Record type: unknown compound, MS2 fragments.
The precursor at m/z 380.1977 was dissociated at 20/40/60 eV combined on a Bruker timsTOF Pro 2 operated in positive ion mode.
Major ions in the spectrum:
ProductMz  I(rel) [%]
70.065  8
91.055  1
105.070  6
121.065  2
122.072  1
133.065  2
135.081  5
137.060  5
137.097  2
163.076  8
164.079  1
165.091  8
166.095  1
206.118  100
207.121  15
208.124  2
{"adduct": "[M+H]+", "neutral_mass": "379.1896", "precursor_ion": "C22H26N3O3+", "formula": "C22H25N3O3", "rdbe": "12", "smiles": "COc1ccc2c(c1)OCCN(C(C)c1nnc(-c3ccc(C)c(C)c3)o1)C2"}
